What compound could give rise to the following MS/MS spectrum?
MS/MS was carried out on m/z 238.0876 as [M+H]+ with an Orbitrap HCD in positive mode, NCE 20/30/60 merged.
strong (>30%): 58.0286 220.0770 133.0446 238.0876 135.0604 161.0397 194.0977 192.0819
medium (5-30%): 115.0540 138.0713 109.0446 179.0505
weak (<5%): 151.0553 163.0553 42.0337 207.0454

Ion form [M+H]+; neutral M computed as 238.0876 - 1.0073 = 237.0803.
A 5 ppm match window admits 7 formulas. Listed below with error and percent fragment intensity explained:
C12H12FNO3 +0.9 ppm, 100%
C9H13F2NO4 -4.0 ppm, 20%
C7H13ClFN5O +4.5 ppm, 26%
Peak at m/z 133.0446: consistent with C9H6F+ from C12H12FNO3, impossible for C7H13ClFN5O.
On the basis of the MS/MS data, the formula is C12H12FNO3 (+0.9 ppm; 7 rings and double bonds).
Main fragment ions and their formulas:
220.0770 C12H11FNO2+, loss of water (H2O)
194.0977 C11H13FNO+, loss of carbon dioxide (CO2)
192.0819 C11H11FNO+, loss of formic acid (or H2O + CO) (CH2O2)
161.0397 C10H6FO+, loss of C2H7NO2
135.0604 C9H8F+, loss of C3H5NO3
133.0446 C9H6F+, loss of C3H7NO3
58.0286 C2H4NO+, loss of C10H9FO2
Rough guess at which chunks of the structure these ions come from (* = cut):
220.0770 *C(=O)C1CC(=O)N(C)C1c1ccc(F)cc1
194.0977 *C1CC(=O)N(C)C1c1ccc(F)cc1
192.0819 *C1CC(=O)N(C)C1c1ccc(F)cc1
58.0286 *C(=O)N(*)C
Hence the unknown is N1(C)C(=O)CC(C(=O)O)C1c1ccc(F)cc1, corresponding to C12H12FNO3.
Isomers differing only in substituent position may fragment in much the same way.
